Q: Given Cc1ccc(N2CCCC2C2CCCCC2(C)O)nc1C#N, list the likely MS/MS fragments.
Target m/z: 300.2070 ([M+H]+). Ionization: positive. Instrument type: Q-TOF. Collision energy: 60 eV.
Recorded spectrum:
s (> 30 %):
117.0450 [C7H5N2+] 186.1032 [C11H12N3+]
m (5–30 %):
90.0338 [C6H4N+] 134.0717 [C7H8N3+] 144.0571 [C8H6N3+] 146.0716 [C8H8N3+] 158.0718 [C9H8N3+] 170.0716 [C10H8N3+] 171.0796 184.0875 [C11H10N3+]
